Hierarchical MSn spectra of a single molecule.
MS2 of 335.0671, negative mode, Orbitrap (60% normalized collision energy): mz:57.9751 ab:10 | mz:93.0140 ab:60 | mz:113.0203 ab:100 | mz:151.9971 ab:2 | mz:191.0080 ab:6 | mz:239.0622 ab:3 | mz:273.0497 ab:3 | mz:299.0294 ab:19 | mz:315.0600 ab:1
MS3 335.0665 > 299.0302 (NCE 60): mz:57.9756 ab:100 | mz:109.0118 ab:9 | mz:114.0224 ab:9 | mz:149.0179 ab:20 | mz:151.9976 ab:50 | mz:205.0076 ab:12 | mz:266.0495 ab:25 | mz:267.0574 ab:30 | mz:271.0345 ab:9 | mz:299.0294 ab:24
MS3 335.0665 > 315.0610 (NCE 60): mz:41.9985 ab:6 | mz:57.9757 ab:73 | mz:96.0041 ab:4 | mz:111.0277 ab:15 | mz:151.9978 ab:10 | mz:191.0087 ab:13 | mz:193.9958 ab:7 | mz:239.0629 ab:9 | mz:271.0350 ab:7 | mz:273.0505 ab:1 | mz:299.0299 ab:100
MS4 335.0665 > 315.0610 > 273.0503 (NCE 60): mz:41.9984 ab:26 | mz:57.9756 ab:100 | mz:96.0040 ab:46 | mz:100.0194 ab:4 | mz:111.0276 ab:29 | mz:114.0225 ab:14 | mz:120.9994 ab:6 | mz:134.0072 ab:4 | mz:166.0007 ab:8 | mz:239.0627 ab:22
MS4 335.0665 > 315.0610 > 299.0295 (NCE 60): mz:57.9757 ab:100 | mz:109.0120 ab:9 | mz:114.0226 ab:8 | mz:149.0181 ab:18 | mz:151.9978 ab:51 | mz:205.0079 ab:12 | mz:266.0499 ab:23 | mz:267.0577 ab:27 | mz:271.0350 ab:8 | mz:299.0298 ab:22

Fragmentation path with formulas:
C16H13F2N2O2S- -(CH5F)-> C15H8FN2O2S-
C16H13F2N2O2S- -(FH)-> C16H12FN2O2S- -(C2H2O)-> C14H10FN2OS-
C16H13F2N2O2S- -(FH)-> C16H12FN2O2S- -(CH4)-> C15H8FN2O2S-
- How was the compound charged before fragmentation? [M-H]-
- Which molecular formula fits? C16H14F2N2O2S
- Structure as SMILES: CC1(C)CC(=O)c2sc(NC(=O)c3c(F)cccc3F)nc2C1
